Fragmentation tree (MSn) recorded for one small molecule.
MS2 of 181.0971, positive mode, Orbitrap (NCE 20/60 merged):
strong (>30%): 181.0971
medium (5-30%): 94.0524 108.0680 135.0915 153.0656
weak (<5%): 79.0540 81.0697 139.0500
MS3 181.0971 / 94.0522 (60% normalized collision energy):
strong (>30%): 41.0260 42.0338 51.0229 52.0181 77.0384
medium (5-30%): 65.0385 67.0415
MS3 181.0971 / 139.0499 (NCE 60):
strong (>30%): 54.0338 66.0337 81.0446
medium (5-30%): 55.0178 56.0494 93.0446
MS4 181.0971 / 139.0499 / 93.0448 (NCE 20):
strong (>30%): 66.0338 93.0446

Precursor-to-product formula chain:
C9H13N2O2+, minus C4H7O2 gives C5H6N2+
C9H13N2O2+, minus C3H6 gives C6H7N2O2+, minus CH2O2 gives C5H5N2+
In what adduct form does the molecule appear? [M+H]+. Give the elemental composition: C9H12N2O2. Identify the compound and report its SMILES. O=C([O-])C[n+]1c[nH]c2c1CCCC2.
